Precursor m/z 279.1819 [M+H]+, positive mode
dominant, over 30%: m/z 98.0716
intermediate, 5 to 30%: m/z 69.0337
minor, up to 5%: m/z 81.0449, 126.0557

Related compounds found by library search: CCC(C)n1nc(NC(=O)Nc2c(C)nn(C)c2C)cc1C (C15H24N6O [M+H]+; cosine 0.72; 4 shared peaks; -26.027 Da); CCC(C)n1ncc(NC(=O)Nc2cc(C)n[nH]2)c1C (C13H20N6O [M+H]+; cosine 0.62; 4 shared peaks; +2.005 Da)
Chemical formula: C14H22N4O2
Precursor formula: C14H23N4O2+
Common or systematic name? N-(1-tert-butyl-3-methyl-1H-pyrazol-5-yl)-2-(cyclopropylformamido)acetamide
Can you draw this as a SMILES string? Cc1cc(NC(=O)CNC(=O)C2CC2)n(C(C)(C)C)n1
Which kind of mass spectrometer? Bruker timsTOF Pro 2
Energy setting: 40 eV
CCS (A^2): 166.9
